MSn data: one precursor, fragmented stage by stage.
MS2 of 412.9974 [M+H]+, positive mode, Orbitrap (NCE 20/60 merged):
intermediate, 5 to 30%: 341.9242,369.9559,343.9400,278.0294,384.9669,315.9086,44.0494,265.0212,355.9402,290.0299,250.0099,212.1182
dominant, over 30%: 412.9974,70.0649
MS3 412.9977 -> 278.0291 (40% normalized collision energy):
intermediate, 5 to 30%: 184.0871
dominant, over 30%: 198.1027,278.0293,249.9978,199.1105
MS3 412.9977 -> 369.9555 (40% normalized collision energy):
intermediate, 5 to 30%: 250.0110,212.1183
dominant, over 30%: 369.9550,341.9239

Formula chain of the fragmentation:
C15H19Br2N4+ -(C3H6BrN)-> C12H13BrN3+
C15H19Br2N4+ -(C2H5N)-> C13H14Br2N3+
{"formula": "C15H18Br2N4", "smiles": "Cc1c(Br)c(Br)c2c3c1nc(N1CCNCC1)n3CCC2"}
